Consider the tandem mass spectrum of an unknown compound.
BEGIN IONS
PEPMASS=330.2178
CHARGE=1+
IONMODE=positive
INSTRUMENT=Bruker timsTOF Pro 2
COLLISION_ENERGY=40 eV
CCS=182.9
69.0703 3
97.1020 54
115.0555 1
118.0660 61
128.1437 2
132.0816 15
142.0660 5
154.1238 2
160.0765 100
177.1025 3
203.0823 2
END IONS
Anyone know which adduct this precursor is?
[M+H]+
Neutral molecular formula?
C19H27N3O2
Tentative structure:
CN(C(=O)NCC1CC(=O)Nc2ccccc21)C1CCCCCC1
